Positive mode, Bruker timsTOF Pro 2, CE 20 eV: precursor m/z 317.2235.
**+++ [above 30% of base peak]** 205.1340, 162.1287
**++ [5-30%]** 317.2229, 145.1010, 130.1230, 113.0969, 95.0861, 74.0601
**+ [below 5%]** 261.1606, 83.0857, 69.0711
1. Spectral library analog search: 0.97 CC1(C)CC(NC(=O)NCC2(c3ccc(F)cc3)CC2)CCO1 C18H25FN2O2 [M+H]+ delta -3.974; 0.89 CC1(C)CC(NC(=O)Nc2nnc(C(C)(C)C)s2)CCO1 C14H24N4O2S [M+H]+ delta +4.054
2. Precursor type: [M+H]+
3. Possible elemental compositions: C18H33ClO2 (-2.2 ppm), C19H28N2O2 (+3.6 ppm), C14H29ClN6 (+6.3 ppm), C16H29F5 (-8.6 ppm); 13 CHNOPSFCl formulas within 10 ppm
4. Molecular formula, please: C19H28N2O2
5. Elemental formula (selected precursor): C19H29N2O2+
6. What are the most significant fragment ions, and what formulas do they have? 205.1340 C12H17N2O+; 162.1287 C11H16N+; 130.1230 C7H16NO+; 95.0861 C7H11+; 74.0601 C3H8NO+
7. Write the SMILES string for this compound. Cc1ccccc1C1(CNC(=O)NC2CCOC(C)(C)C2)CC1
